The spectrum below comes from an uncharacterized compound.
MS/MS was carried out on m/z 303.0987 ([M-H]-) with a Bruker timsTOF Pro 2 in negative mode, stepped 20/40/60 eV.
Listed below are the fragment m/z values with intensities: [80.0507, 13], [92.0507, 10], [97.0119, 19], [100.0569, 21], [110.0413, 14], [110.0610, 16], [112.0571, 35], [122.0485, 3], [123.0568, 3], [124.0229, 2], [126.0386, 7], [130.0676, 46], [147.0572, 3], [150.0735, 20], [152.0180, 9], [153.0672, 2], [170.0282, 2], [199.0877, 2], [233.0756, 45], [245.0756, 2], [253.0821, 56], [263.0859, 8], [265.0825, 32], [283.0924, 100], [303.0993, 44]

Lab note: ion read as [M-H]-, so M = 303.0987 + 1.0073 = 304.1060 Da.
How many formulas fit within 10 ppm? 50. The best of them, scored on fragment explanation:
C13H18F2N2O2S +0.9 ppm, 99%
C10H19F3N2O3S -2.9 ppm, 88%
C10H16F4N2O4 +4.5 ppm, 83%
C16H17FN2OS +4.6 ppm, 94%
C16H17FN2OS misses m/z 263.0859; C13H18F2N2O2S gets it as C13H15N2O2S-.
Scoring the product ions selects C13H18F2N2O2S (mass error +0.9 ppm, RDBE 5).
The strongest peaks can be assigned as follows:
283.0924 C13H16FN2O2S-, loss of hydrogen fluoride (FH)
253.0821 C12H14FN2OS-, loss of CH3FO
233.0756 C12H13N2OS-, loss of CH4F2O
150.0735 C6H10F2NO-, loss of C7H7NOS
130.0676 C6H9FNO-, loss of C7H8FNOS
112.0571 C6H7FN-, loss of C7H10FNO2S
100.0569 C5H7FN-, loss of C8H10FNO2S
The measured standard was 4,4-difluoro-3-(hydroxymethyl)-N-[(5-methylthiophen-2-yl)methyl]piperidine-1-carboxamide (C13H18F2N2O2S), SMILES Cc1ccc(CNC(=O)N2CCC(F)(F)C(CO)C2)s1.
